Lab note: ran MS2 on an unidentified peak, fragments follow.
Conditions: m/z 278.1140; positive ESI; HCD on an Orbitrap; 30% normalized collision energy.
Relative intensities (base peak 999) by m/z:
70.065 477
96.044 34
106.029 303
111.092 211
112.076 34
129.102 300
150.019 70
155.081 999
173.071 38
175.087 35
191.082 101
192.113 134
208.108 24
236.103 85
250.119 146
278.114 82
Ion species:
[M+H]+
Neutral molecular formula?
C13H15N3O4
Top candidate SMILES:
CC(=O)NC1CCN(C(=O)c2ccc(C(=O)O)nc2)C1
